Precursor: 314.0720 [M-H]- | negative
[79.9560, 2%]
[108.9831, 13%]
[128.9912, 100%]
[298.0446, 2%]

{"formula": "C13H15ClFN3O3", "fragments": "128.9912 C6H3ClF-, 108.9831 C6H2Cl-", "smiles": "NC(=O)NC(=O)CNC1CCOC1c1ccc(Cl)c(F)c1", "instrument": "Bruker timsTOF Pro 2", "collision_energy": "40 eV", "ccs": "179.2"}
